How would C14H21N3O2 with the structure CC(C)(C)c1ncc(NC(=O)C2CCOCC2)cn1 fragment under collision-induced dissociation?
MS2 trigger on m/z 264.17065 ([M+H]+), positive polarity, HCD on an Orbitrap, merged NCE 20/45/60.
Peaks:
strong (30-100%): 264.17087 [C14H22N3O2+]	152.11824 [C8H14N3+] | medium (5-30%): 137.09477 [C7H11N3+]	57.06976 [C4H9+]	178.09780 [C9H12N3O+]	67.05407 [C5H7+]	96.05545 [C4H6N3+] | weak (0-5%): 249.14759 [C13H19N3O2+]	136.08698 [C7H10N3+]	85.06469 [C5H9O+]	153.10238	43.01778 [C2H3O+]
